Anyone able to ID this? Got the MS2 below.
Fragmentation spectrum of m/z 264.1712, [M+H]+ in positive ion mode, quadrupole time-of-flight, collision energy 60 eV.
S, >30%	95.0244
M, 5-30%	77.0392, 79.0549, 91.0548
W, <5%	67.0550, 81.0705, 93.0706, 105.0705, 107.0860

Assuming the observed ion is [M+H]+, M is 264.1712 - 1.0073 = 263.1639 Da.
A 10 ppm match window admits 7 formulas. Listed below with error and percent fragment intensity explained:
C14H21N3O2 +2.1 ppm, 100%
C12H26NO3P -4.2 ppm, 71%
C9H22ClN7 +5.3 ppm, 71%
Consensus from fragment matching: C14H21N3O2 (+2.1 ppm error, RDBE 6).
Sub-formulas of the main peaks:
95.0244 C4H3N2O+, loss of C10H19NO
93.0706 C7H9+, loss of C7H13N3O2
91.0548 C7H7+, loss of C7H15N3O2
81.0705 C6H9+, loss of C8H13N3O2
79.0549 C6H7+, loss of C8H15N3O2
77.0392 C6H5+, loss of C8H17N3O2
67.0550 C5H7+, loss of C9H15N3O2
Fragment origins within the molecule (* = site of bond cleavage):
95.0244 *C(=O)c1cc[nH]n1
93.0706 *CC1(*)CCCCC1
81.0705 *C1(*)CCCCC1
79.0549 *C1(*)CCCCC1
This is N-({1-oxaspiro[4.5]decan-2-yl}methyl)-1H-pyrazole-3-carboxamide (C14H21N3O2): O=C(NCC1CCC2(CCCCC2)O1)c1cc[nH]n1
